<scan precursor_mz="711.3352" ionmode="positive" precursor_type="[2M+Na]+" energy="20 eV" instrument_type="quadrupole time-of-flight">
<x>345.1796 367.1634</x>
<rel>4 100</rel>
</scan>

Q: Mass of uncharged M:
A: 344.1736
Q: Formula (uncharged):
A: C19H24N2O4
Q: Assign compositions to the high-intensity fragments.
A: 367.1634 C19H24N2NaO4+
Q: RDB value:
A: 9
